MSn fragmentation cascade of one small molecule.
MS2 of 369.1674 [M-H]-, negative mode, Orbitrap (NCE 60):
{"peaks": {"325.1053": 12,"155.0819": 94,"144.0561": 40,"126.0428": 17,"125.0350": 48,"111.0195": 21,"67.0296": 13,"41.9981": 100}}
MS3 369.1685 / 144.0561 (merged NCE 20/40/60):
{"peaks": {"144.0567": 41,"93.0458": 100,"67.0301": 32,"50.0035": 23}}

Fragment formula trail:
C18H21N6O3-, minus C10H15N3O3 gives C8H6N3-
Identify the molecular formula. C18H22N6O3. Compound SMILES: CCC1(CC)NC(=O)N(CC(=O)NCc2ccnc(-n3ccnc3)c2)C1=O.
